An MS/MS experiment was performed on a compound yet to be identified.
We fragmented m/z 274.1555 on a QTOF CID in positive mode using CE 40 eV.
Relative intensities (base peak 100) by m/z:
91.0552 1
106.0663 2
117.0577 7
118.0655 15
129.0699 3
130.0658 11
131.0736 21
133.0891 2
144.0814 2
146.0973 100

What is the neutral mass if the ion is [M+H]+? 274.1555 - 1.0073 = 273.1482 Da.
Considering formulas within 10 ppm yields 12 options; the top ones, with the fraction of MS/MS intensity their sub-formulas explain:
C8H19N9S -0.7 ppm, 15%
C15H19N3O2 +1.8 ppm, 100%
C8H16FN9O +7.5 ppm, 100%
Tie-break: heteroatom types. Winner C15H19N3O2 (+1.8 ppm, RDBE 8); runner-up C8H16FN9O needs more element kinds.
Breaking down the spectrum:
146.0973 C10H12N+, loss of C5H8N2O2
131.0736 C9H9N+, loss of C6H11N2O2
130.0658 C9H8N+, loss of C6H12N2O2
118.0655 C8H8N+, loss of C7H12N2O2
117.0577 C8H7N+, loss of C7H13N2O2
For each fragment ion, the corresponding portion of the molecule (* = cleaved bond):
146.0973 *CN1CC(C)c2ccccc21
131.0736 *N1CC(C)c2ccccc21
130.0658 *N1CC(C)c2ccccc21
118.0655 *C1CN(*)c2ccccc21
The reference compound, CC1CN(CC(=O)N2CCNC(=O)C2)c2ccccc21, has the formula C15H19N3O2.
